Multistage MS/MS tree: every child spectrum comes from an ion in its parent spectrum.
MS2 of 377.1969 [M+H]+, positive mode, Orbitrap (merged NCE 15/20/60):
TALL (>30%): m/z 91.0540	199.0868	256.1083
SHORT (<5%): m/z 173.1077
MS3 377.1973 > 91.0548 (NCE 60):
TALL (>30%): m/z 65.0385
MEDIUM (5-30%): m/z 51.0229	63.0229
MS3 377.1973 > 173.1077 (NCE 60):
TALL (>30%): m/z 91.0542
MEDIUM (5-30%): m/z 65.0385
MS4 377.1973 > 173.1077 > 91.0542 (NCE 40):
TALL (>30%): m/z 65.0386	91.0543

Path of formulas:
C22H25N4O2+ -(C15H18N4O2)-> C7H7+
C22H25N4O2+ -(C11H12N2O2)-> C11H13N2+ -(C4H6N2)-> C7H7+
FORMULA	C22H24N4O2
SMILES	Cc1cccc(C)c1NC(=O)CNC(=O)c1cnn(Cc2ccccc2)c1C
